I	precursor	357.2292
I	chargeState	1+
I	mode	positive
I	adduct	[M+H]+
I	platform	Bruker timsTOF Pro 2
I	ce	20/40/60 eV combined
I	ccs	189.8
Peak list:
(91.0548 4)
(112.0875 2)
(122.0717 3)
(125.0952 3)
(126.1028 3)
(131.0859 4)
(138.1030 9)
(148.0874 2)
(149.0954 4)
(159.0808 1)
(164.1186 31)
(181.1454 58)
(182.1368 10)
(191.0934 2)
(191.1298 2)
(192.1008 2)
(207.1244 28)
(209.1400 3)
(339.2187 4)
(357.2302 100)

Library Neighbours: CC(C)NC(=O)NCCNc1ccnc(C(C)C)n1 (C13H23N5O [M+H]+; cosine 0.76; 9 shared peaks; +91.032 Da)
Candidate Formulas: C20H28N4O2 (+2.0 ppm), C17H32ClF3N2 (+3.7 ppm), C19H32O6 (+5.7 ppm), C17H34F2O3S (+6.3 ppm); 35 CHNOPSFCl formulas within 10 ppm
Formula: C20H28N4O2
Precursor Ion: C20H29N4O2+
Diagnostic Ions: 91.0548 = benzyl/tropylium
Smiles: c1cccc(C(C)C(C)(O)C(=O)NC2CCc3nc(C(C)C)nn3C2)c1
